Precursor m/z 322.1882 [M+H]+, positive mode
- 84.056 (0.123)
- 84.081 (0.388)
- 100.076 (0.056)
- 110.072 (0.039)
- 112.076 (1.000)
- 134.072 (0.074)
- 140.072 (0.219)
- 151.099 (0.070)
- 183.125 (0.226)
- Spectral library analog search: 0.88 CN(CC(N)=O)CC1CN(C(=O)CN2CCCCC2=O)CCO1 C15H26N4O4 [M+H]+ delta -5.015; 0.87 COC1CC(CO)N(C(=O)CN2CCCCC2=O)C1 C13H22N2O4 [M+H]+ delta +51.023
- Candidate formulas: C15H23N5O3 (+2.6 ppm), C15H31NO2S2 (+4.1 ppm), C15H23F4N3 (-5.9 ppm), C12H27N5O3S (-7.9 ppm); 17 CHNOPSFCl formulas within 10 ppm
- What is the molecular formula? C15H23N5O3
- Assign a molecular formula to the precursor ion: C15H24N5O3+
- Exercise: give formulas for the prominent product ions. 183.125 C8H15N4O+, 112.076 C6H10NO+, 84.081 C5H10N+
- Telltale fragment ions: 84.081 = tetrahydropyridinium (piperidine type)
- Anyone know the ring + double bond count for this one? 7
- Detected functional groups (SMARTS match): amide, lactam, methoxy, pyrrolidine
- Structure, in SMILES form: COC1CC(c2nc(C)n[nH]2)N(C(=O)CN2CCCCC2=O)C1
- MS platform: Bruker timsTOF Pro 2
- Collision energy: 40 eV
- Collision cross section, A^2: 173.6
